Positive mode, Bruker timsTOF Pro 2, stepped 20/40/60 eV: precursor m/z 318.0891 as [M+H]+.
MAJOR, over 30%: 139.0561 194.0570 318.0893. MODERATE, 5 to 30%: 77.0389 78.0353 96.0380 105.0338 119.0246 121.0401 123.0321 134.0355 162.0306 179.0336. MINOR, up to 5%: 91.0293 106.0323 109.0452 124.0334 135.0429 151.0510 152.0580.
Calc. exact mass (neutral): 317.0812
Precursor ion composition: C15H13FN3O4+
Annotate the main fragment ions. 139.0561 C8H8FO+, 119.0246 C6H3N2O+, 77.0389 C6H5+
Fragment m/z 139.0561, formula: C8H8FO+
Loss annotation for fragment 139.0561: C7H5N3O3
Substructure-indicative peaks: 109.0452 = fluorobenzyl; 77.0389 = phenyl
Which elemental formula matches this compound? C15H12FN3O4
Hydrogen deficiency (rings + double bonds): 11
Identify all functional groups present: ester, methoxy, benzene ring, pyridine, aryl fluoride
Canonical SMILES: COc1ccc(COC(=O)c2ccc3n[nH]c(=O)n3c2)cc1F
